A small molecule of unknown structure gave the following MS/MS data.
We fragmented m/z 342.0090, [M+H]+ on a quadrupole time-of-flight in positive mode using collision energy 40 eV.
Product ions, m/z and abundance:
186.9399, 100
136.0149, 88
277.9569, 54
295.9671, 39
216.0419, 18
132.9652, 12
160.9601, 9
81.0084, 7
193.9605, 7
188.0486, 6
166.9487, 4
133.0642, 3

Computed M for [M+H]+: 342.0090 - 1.0073 = 341.0017
The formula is C12H12BrN3O4 (+1.8 ppm, RDBE 8).
Fragments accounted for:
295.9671 C10H7BrN3O3+, loss of ethanol (C2H6O)
277.9569 C10H5BrN3O2+, loss of C2H8O2
216.0419 C10H6N3O3+, loss of C2H7BrO
186.9399 C6H4BrO2+, loss of C6H9N3O2
160.9601 C5H6BrO+, loss of C7H7N3O3
136.0149 C5H2N3O2+, loss of C7H11BrO2
132.9652 C4H6Br+, loss of C8H7N3O4
81.0084 C3HN2O+, loss of C9H12BrNO3
Bond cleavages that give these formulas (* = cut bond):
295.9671 *C(=O)c1cc(NC(=O)c2oc(Br)cc2C)[nH]n1
216.0419 *C(=O)c1cc(NC(=O)c2oc(*)cc2C)[nH]n1
186.9399 *C(=O)c1oc(Br)cc1C
160.9601 *c1oc(Br)cc1C
Annotated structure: ethyl 5-(5-bromo-3-methylfuran-2-amido)-1H-pyrazole-3-carboxylate (C12H12BrN3O4), CCOC(=O)c1cc(NC(=O)c2oc(Br)cc2C)[nH]n1
